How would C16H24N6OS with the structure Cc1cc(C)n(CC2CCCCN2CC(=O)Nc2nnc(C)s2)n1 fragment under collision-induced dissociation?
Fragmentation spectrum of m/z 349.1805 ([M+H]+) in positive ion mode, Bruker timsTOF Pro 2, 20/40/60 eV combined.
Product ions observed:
#Mass, rel_int, assignment
81.070, 0.036, C6H9+
82.065, 0.207, C5H8N+
94.066, 0.021, C6H8N+
95.074, 0.024, C6H9N+
96.081, 0.020, C6H10N+
98.097, 0.062, C6H12N+
99.002, 0.028, C3H3N2S+
110.097, 1.000, C7H12N+
126.092, 0.060, C7H12NO+
128.028, 0.057, C4H6N3S+
138.092, 0.196, C8H12NO+
206.166, 0.657, C12H20N3+
225.117, 0.036, C10H17N4S+
253.112, 0.260, C11H17N4OS+
349.181, 0.609, C16H25N6OS+
